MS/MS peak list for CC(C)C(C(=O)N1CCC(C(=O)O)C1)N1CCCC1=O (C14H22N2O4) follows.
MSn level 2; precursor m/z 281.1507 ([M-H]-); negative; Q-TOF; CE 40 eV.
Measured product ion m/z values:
84.046 100 C4H6NO-
114.056 36 C5H8NO2-
137.073 4 C7H9N2O-
141.067 2 C6H9N2O2-
165.103 30 C9H13N2O-
179.084 3 C9H11N2O2-
183.115 37 C9H15N2O2-
237.161 79 C13H21N2O2-
Collision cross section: 166.1
